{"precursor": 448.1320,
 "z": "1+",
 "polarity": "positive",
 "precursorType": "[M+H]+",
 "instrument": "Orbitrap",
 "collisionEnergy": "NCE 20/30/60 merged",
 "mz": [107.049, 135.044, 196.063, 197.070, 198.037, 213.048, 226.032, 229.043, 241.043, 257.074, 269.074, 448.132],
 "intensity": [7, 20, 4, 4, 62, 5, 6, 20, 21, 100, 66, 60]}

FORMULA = C24H21N3O4S
SMILES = CCN1C(=O)c2cccnc2Sc2cc(CNC(=O)C3COc4ccccc4O3)ccc21
